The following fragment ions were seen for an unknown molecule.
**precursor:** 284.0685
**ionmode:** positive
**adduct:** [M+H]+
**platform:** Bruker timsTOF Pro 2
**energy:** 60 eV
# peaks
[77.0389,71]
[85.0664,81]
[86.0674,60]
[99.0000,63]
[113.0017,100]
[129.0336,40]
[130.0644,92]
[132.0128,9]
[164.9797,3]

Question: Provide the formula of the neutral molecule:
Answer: C13H14ClNO4
Question: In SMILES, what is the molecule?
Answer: O=C(O)c1cc(NC(=O)C2CCCCO2)ccc1Cl
Question: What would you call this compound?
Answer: 2-chloro-5-(oxane-2-amido)benzoic acid
